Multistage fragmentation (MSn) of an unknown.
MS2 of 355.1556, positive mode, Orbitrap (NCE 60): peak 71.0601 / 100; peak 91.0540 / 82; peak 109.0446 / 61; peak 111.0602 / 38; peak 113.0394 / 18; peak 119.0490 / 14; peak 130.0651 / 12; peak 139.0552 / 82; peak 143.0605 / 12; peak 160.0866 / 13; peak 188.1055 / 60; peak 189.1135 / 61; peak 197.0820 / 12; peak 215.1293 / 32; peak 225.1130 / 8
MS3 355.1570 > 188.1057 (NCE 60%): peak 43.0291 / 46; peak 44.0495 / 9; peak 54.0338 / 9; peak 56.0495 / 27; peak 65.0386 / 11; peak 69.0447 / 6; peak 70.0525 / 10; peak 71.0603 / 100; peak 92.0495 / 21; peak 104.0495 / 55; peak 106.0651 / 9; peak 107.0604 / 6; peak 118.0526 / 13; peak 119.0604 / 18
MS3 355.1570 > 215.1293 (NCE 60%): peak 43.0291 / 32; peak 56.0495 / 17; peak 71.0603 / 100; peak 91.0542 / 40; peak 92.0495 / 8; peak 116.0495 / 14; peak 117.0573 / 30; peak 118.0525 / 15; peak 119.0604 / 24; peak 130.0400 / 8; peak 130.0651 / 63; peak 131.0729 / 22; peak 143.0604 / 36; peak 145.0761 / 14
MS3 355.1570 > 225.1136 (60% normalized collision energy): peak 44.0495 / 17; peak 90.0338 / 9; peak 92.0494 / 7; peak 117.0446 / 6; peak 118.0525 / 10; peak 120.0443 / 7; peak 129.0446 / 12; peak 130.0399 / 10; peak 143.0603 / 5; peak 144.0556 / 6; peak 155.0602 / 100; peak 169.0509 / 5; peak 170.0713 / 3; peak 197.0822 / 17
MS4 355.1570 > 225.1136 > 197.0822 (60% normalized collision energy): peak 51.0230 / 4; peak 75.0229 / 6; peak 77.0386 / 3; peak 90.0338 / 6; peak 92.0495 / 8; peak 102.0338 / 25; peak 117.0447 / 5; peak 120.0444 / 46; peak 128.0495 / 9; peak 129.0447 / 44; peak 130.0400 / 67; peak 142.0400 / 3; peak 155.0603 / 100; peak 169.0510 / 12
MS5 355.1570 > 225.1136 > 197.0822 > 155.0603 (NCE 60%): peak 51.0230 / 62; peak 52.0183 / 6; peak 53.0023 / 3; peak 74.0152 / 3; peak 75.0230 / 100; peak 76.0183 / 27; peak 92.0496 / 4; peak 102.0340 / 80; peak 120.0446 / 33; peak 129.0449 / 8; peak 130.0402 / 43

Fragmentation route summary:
C19H20FN4O2+ -(C9H8FO2)-> C10H12N4+
C19H20FN4O2+ -(C7H5FO2)-> C12H15N4+
C19H20FN4O2+ -(C6H7FO2)-> C13H13N4+ -(C2H4)-> C11H9N4+ -(CH2N2)-> C10H7N2+
1. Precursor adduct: [M+H]+
2. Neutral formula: C19H19FN4O2
3. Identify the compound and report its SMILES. c1ccc(-c2n[nH]c(CC)n2)c(NC(=O)C(C)Oc2ccccc2F)c1
